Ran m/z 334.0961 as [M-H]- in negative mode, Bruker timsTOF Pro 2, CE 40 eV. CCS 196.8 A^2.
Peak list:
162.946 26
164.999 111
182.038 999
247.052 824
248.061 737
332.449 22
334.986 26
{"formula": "C16H18ClN3O3", "fragments": "248.061 C12H11ClN3O-; 182.038 C9H9ClNO-; 164.999 C8H4ClNO-", "smiles": "CC(C)N(Cc1cccc(Cl)c1)C(=O)Cn1cc(C(=O)O)cn1"}
